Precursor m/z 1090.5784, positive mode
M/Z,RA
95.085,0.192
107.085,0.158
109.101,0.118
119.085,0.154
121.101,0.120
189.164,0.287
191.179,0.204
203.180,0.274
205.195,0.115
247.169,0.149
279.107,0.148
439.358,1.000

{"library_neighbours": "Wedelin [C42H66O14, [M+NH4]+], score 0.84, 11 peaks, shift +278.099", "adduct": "[M+NH4]+", "formula": "C53H84O22", "fragments": "279.107 C11H19O8+", "groups": "carboxylic acid; ester; alcohol; glycoside", "smiles": "CC1OC(OC2C(O)COC(OC3C(OC4CCC5(C)C(CCC6(C)C5CC=C5C7CC(C)(C)CCC7(C(=O)OC7OC(CO)C(O)C(O)C7O)CCC56C)C4(C)C)OC(C(=O)O)C(O)C3O)C2O)C(O)C(O)C1O", "instrument": "Orbitrap ID-X, MSn scans merged into one pseudo-MS2", "collision_energy": "NCE 15/20/40/60 merged"}
